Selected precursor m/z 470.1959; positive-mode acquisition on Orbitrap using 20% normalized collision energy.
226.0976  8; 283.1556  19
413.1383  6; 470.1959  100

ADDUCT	[M+H]+
FORMULA	C24H28ClN5O3
CLASS	Diazinanes / Piperazines
SMILES	COc1cc(OC)c(NC(=O)Nc2ccc3nc(N4CCN(C)CC4)cc(C)c3c2)cc1Cl
NAME	1-(5-chloro-2,4-dimethoxyphenyl)-3-[4-methyl-2-(4-methylpiperazin-1-yl)quinolin-6-yl]urea
